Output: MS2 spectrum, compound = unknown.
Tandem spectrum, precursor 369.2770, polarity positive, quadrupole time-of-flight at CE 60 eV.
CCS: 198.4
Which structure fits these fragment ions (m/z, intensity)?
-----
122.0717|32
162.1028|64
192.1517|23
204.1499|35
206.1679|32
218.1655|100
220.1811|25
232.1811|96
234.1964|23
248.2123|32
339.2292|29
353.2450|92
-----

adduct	[M+H]+
formula	C21H32N6
smiles	CC1CN(c2cc(C(C)(C)C)nc(C(C)(C)C)n2)CCN1c1cnccn1
